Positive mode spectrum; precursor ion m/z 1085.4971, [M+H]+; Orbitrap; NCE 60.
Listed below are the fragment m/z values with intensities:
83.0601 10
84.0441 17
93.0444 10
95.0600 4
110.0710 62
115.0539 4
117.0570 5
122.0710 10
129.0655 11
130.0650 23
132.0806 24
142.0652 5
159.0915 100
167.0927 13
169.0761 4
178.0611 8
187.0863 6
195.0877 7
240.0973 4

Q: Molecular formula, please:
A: C51H68N14O11S
Q: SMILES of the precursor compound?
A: CSCCC(NC(=O)C(Cc1ccccc1)NC(=O)C(Cc1cnc[nH]1)NC(=O)CNC(=O)C(NC(=O)C(C)NC(=O)C(Cc1c[nH]c2ccccc12)NC(=O)C(CCC(N)=O)NC(=O)C1CCC(=O)N1)C(C)C)C(N)=O
Q: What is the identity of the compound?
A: litorin
